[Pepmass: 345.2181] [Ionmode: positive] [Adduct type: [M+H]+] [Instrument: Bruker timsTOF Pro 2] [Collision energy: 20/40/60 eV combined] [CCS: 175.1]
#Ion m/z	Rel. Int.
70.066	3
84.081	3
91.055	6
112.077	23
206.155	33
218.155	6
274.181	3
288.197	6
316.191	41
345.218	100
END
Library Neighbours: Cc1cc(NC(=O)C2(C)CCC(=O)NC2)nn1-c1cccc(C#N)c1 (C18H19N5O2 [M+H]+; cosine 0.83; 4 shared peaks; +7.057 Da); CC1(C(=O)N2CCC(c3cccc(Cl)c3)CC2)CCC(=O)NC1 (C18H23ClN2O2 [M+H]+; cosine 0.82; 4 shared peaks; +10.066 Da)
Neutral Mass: 344.2100
Formula: C20H28N2O3
Fragments: 316.191 C19H26NO3+, 206.155 C13H20NO+, 112.077 C6H10NO+
Diagnostic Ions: 91.055 = benzyl/tropylium, 84.081 = tetrahydropyridinium (piperidine type), 70.066 = pyrrolinium (proline/pyrrolidine immonium)
Smiles: CC1(C(=O)N2CCC(OCCCc3ccccc3)C2)CCC(=O)NC1
